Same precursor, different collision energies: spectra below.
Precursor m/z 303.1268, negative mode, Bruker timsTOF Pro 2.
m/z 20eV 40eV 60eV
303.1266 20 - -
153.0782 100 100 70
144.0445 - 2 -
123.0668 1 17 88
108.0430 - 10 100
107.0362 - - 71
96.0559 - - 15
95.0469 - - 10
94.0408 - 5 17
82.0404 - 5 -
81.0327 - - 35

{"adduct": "[M-H]-", "fragments": "153.0782 C6H9N4O-, 123.0668 C5H7N4-, 107.0362 C4H3N4-, 96.0559 C4H6N3-, 95.0469 C4H5N3-, 94.0408 C4H4N3-, 81.0327 C5H5O-", "formula": "C15H17FN4O2", "smiles": "O=C(CCc1ccccc1F)N1CCOC(c2nc[nH]n2)C1", "name": "3-(2-fluorophenyl)-1-[2-(1H-1,2,4-triazol-3-yl)morpholin-4-yl]propan-1-one"}
